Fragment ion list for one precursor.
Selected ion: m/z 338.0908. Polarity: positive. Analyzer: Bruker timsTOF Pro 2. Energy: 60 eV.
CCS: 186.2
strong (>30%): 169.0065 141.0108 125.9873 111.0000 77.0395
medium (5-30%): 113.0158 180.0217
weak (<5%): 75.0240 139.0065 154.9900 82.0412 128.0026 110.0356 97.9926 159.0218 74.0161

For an [M+H]+ ion, the uncharged species has mass 338.0908 - 1.0073 = 337.0835 Da.
Elemental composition C15H16ClN3O4 (+1.7 ppm, RDBE 9), picked from 84 formulas within 10 ppm.
Here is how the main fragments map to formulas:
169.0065 C8H6ClO2+, loss of C7H11N3O2
141.0108 C7H6ClO+, loss of C8H11N3O3
113.0158 C6H6Cl+, loss of C9H11N3O4
111.0000 C6H4Cl+, loss of C9H13N3O4
77.0395 C6H5+, loss of C9H12ClN3O4; phenyl
Our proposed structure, COc1cc(C(=O)Nc2cnn(C(C)(C)C(=O)O)c2)ccc1Cl, matches the formula C15H16ClN3O4.
